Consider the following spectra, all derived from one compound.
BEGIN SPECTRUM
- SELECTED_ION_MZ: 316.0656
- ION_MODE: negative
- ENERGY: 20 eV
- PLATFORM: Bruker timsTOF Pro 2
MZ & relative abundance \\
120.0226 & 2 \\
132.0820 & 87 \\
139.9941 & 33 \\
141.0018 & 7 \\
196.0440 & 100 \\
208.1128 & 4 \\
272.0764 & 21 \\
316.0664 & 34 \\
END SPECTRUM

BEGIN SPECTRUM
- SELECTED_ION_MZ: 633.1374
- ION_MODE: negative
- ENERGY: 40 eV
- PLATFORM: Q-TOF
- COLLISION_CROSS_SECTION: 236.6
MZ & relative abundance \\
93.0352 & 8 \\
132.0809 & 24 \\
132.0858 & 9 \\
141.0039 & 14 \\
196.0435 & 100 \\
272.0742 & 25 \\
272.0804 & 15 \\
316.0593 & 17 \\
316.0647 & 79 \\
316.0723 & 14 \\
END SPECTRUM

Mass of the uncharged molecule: 317.0729 from 316.0656 as [M-H]-, 317.0723 from 633.1374 as [2M-H]-.
Neutral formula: C16H15NO4S. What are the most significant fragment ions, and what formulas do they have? from the [2M-H]- precursor, 316.0647 C16H14NO4S-; 272.0742 C15H14NO2S-; 196.0435 C9H10NO2S-; 132.0809 C9H10N-; 93.0352 C6H5O-. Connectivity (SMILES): C=CCN(c1ccccc1)S(=O)(=O)c1cccc(C(=O)O)c1.
